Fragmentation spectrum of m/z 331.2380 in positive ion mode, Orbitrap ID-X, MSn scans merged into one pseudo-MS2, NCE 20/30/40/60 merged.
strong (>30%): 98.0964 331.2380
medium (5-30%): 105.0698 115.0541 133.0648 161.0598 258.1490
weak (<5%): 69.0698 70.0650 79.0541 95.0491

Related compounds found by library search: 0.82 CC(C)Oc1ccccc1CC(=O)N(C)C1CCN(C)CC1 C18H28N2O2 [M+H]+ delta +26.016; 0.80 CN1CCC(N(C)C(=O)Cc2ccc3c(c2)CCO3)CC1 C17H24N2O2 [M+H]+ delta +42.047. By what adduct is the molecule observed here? [M+H]+. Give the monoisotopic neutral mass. 330.2307. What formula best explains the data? C20H30N2O2. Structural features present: amide, phenol, tertiary amine, benzene ring, piperidine. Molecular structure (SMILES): CCN(CC)CC1CCN(C(=O)C2CC2c2cccc(O)c2)CC1.
